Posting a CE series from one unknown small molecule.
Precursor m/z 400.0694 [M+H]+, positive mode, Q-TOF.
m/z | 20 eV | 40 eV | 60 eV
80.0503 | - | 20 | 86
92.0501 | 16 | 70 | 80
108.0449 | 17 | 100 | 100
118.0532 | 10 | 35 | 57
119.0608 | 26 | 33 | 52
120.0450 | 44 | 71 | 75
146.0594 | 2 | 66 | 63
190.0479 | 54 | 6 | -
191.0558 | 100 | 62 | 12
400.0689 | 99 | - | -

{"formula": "C15H12F3N5O3S", "smiles": "O=S(=O)(Nc1ccccc1OCC(F)(F)F)c1cccc(-n2cnnn2)c1"}
